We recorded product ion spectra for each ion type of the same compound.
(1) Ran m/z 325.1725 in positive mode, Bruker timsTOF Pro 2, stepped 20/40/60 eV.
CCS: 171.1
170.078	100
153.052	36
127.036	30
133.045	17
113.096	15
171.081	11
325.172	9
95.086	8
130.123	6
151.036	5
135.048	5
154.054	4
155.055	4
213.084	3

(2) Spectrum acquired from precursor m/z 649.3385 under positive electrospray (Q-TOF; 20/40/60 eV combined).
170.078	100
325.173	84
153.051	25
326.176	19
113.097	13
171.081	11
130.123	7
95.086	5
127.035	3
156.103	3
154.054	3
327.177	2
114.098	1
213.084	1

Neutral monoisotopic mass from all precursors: 324.1652 from 325.1725 as [M+H]+, 324.1656 from 649.3385 as [2M+H]+.
formula: C17H22F2N2O2
fragments: from the [M+H]+ precursor, 170.078 C9H10F2N+, 153.052 C9H7F2+, 133.045 C9H6F+, 127.036 C7H5F2+, 113.096 C7H13O+
smiles: O1CCC(C(C)NC(=O)NC2CC2c2cccc(F)c2F)CC1
